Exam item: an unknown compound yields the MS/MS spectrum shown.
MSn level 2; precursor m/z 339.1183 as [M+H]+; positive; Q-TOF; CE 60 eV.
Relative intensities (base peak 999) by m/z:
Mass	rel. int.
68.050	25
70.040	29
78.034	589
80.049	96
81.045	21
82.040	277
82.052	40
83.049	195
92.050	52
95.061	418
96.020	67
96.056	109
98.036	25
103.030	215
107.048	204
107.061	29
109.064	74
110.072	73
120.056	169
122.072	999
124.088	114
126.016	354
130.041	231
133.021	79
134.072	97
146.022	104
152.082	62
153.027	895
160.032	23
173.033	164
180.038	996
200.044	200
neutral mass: 338.1103
precursor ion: C14H14F3N6O+
fragments: 200.044 C8H5F3N3+; 173.033 C7H4F3N2+; 146.022 C6H3F3N+; 96.020 C3H2N3O+; 83.049 C5H7O+; 82.040 C3H4N3+; 80.049 C5H6N+; 78.034 C5H4N+
formula: C14H13F3N6O
smiles: n1cnc(C2OCCC2CNc2nc(C(F)(F)F)ccc2C#N)[nH]1
